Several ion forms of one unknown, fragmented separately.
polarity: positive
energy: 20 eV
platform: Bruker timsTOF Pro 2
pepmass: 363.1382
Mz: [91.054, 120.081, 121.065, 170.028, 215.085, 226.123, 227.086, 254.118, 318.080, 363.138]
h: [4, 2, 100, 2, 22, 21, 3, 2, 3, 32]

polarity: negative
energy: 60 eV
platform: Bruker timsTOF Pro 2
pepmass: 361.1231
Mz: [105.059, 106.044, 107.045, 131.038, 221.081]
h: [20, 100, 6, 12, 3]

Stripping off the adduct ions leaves 362.1309 from 363.1382 as [M+H]+, 362.1304 from 361.1231 as [M-H]-.
Proposed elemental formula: C18H22N2O4S. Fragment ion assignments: from the [M-H]- precursor, 131.038 C8H5NO-, 106.044 C7H6O-, 105.059 C7H7N-. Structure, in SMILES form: COc1ccccc1CC(=O)Nc1cc(S(=O)(=O)N(C)C)ccc1C.
